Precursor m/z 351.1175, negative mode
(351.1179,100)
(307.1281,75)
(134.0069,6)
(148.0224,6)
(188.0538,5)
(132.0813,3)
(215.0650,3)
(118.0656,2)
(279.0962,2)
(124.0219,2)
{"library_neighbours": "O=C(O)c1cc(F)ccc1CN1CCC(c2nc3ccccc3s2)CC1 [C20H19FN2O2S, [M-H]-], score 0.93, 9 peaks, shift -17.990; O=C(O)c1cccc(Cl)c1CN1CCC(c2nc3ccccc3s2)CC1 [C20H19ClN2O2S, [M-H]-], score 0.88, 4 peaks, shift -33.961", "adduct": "[M-H]-", "formula": "C20H20N2O2S", "rdbe": "12", "groups": "carboxylic acid, tertiary amine, benzene ring, piperidine, thiazole", "smiles": "c1ccc(C(=O)O)c(CN2CCC(c3nc4ccccc4s3)CC2)c1", "name": "2-{[4-(1,3-benzothiazol-2-yl)piperidin-1-yl]methyl}benzoic acid", "instrument": "Bruker timsTOF Pro 2", "collision_energy": "stepped 20/40/60 eV", "ccs": "194.9"}
